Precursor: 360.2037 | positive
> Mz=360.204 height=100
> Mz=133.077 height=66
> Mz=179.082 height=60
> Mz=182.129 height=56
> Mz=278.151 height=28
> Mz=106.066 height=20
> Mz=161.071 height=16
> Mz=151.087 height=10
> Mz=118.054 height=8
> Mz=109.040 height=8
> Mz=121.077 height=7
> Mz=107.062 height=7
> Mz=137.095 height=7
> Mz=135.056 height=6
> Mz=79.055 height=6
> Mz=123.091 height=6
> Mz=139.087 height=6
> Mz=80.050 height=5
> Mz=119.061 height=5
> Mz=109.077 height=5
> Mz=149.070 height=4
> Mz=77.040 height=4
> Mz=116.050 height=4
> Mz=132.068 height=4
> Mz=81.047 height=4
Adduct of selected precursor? [M+H]+
State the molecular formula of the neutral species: C18H25N5O3
Exercise: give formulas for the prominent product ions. 278.151 C14H20N3O3+, 182.129 C9H16N3O+, 179.082 C9H11N2O2+, 133.077 C8H9N2+, 106.066 C7H8N+
Proposed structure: Cn1cc(C2(C)CN(C(=O)c3c[nH]nc3C3CCOCC3)CCO2)cn1
Which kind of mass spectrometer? Bruker timsTOF Pro 2
Energy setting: stepped 20/40/60 eV
CCS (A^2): 178.2
